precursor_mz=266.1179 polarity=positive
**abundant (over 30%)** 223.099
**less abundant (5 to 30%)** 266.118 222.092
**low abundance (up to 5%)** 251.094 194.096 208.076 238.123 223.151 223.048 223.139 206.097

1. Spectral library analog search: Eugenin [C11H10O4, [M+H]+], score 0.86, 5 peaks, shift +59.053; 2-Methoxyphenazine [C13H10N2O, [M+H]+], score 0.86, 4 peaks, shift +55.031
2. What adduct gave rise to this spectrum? [M+H]+
3. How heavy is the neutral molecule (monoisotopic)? 265.1103
4. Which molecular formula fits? C17H15NO2
5. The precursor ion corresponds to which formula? C17H16NO2+
6. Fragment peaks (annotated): 223.099 C15H13NO+, 222.092 C15H12NO+
7. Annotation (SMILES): COc1ccc2c(-c3ccc(O)c(C)c3)ccnc2c1
8. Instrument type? Orbitrap ID-X
9. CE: NCE 60%
